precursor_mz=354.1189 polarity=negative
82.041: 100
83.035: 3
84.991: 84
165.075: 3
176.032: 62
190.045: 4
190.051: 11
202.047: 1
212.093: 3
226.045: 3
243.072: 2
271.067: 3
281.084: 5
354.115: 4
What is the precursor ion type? [M-H]-
Computed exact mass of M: 355.1256
What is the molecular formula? C15H16F3N5O2
What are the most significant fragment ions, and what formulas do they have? 176.032 C7H5F3NO-, 84.991 CF3O-, 82.041 C3H4N3-
In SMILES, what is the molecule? Cn1nncc1C(=O)NC1CCN(c2cccc(OC(F)(F)F)c2)C1
Compound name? 1-methyl-N-{1-[3-(trifluoromethoxy)phenyl]pyrrolidin-3-yl}-1H-1,2,3-triazole-5-carboxamide
Instrument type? Bruker timsTOF Pro 2
CE: 40 eV
CCS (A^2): 184.2
